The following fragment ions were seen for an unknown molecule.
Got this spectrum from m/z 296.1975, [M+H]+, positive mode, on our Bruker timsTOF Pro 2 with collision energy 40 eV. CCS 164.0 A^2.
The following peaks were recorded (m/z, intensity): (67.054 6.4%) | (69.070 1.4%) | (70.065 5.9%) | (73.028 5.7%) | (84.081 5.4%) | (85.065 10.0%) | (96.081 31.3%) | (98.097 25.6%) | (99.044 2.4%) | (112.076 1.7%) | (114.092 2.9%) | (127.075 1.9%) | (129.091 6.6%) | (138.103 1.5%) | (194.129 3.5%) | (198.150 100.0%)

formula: C15H25N3O3
groups: tertiary amine; pyrrolidine
smiles: C1CC(c2noc(CC)n2)N(CCOCC2CCCO2)C1
